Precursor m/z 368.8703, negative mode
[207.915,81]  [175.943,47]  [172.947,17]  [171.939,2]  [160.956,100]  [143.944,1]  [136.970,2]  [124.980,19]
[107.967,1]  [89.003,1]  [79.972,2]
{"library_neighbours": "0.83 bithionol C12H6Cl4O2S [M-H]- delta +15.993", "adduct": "[M-H]-", "neutral_mass": "369.8792", "formula": "C12H6Cl4O3S", "fragments": "207.915 C6H2Cl2O2S-, 172.947 C6H2ClO2S-, 160.956 C6H3Cl2O-, 124.980 C6H2ClO-", "class": "Phenyl sulfoxides", "smiles": "[O-][S+](c1cc(Cl)cc(Cl)c1O)c1cc(Cl)cc(Cl)c1O", "name": "Bithionoloxide", "instrument": "Orbitrap ID-X", "collision_energy": "60% (normalized)"}
